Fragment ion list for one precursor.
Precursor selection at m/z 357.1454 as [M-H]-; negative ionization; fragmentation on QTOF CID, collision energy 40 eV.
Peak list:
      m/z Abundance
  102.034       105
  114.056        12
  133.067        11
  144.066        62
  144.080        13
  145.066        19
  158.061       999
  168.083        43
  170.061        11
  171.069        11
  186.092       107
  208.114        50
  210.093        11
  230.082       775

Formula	C19H22N2O5
Smiles	Cc1nc(CCC(=O)N2CCOC(CC(=O)O)C2)oc1-c1ccccc1
